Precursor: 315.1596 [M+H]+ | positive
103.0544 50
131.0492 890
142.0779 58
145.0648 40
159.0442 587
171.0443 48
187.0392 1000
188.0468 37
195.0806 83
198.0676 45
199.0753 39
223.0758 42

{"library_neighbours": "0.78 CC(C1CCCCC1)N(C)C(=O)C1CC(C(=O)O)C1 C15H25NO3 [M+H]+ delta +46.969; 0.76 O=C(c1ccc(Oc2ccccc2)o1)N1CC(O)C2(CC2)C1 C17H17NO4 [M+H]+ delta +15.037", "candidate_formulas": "C13H28Cl2N2O2 (-1.5 ppm), C19H22O4 (+1.6 ppm), C17H24F2OS (+2.3 ppm), C20H18N4 (-2.6 ppm), C9H20F2N6O4 (+2.9 ppm); 18 CHNOPSFCl formulas within 5 ppm", "formula": "C19H22O4", "precursor_ion": "C19H23O4+", "fragments": "187.0392 C11H7O3+, 159.0442 C10H7O2+, 131.0492 C9H7O+", "class": "Coumarins and derivatives / Furanocoumarins", "smiles": "CC(C)=CCc1c2c(cc3ccc(=O)oc13)CC(C(C)(C)O)O2", "instrument": "Orbitrap ID-X", "collision_energy": "NCE 60%"}
